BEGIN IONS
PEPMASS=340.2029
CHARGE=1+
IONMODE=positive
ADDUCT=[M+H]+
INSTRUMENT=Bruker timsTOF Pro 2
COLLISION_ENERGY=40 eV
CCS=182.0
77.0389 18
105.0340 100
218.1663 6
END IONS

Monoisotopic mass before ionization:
339.1947
State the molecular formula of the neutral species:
C20H25N3O2
MS2 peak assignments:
218.1663 C13H20N3+; 105.0340 C7H5O+; 77.0389 C6H5+
Which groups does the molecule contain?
amide, nitrile, benzene ring, pyrrolidine
Candidate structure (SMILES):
N#CC1(CNC(=O)C2CCN(C(=O)c3ccccc3)C2)CCCCC1
